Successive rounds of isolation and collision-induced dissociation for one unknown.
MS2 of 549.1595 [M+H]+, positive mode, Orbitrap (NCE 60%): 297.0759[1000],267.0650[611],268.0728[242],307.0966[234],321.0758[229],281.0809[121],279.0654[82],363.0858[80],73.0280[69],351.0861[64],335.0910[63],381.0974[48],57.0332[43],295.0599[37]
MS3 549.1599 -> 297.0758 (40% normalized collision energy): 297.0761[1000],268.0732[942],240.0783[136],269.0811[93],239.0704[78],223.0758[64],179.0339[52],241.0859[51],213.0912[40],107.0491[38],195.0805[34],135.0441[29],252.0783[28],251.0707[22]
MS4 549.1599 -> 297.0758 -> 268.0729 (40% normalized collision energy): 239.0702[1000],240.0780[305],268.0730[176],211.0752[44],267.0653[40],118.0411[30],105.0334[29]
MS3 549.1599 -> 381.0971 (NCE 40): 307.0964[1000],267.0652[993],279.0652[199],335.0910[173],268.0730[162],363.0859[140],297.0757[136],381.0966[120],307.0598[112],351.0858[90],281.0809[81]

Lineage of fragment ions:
C26H29O13+ -(C9H16O8)-> C17H13O5+ -(CHO)-> C16H12O4+
C26H29O13+ -(C5H12O6)-> C21H17O7+
- Chemical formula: C26H28O13
- Likely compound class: Phenylpropanoids and polyketides / Isoflavonoids
- Inferred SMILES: O=c1c(-c2ccc(O)cc2)coc2c(C3OC(COC4OCC(O)C(O)C4O)C(O)C(O)C3O)c(O)ccc12
- Record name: Puerarin 6''-O-xyloside
